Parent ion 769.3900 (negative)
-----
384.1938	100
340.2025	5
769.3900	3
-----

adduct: [2M-H]-
formula: C21H27N3O4
smiles: Cc1nn(-c2ccc(C(=O)NC(C)C3CCCO3)cc2)c(C)c1CCC(=O)O
instrument: Bruker timsTOF Pro 2
collision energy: 20/40/60 eV combined
ccs: 271.5
